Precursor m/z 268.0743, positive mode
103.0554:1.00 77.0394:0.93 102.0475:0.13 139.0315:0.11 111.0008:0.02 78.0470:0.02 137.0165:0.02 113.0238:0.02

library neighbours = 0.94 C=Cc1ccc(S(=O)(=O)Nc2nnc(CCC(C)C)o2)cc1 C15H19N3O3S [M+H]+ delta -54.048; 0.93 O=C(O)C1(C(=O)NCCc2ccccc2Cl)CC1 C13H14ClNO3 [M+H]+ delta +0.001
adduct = [M+H]+
candidate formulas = C13H14ClNO3 (+3.0 ppm), C8H15Cl2N5O (+6.2 ppm), C9H18NO4PS (-9.0 ppm), C14H9N3O3 (+9.9 ppm); 30 CHNOPSFCl formulas within 10 ppm
formula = C13H14ClNO3
rdbe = 7
smiles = O=C(O)C1CC1C(=O)NCCc1ccccc1Cl
instrument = Bruker timsTOF Pro 2
collision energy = 60 eV
